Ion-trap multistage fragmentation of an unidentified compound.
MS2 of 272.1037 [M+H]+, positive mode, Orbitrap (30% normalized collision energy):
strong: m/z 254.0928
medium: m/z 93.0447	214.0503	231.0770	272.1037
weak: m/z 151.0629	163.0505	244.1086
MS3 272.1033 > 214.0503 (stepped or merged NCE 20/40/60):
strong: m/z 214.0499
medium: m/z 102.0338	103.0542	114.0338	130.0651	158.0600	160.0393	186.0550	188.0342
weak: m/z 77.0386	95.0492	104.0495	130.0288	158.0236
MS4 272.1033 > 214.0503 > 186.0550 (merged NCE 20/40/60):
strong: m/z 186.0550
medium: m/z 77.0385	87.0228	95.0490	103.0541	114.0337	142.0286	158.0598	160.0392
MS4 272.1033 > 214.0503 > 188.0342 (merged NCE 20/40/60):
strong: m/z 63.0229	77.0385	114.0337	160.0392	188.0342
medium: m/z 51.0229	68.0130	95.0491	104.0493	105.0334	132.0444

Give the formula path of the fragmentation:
C14H14N3O3+ -(C2H6N2)-> C12H8NO3+ -(CO)-> C11H8NO2+
C14H14N3O3+ -(C2H6N2)-> C12H8NO3+ -(C2H2)-> C10H6NO3+
1. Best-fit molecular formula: C14H13N3O3
2. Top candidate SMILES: Cc1nccc(C(=O)Nc2ccc3c(c2)OCCO3)n1
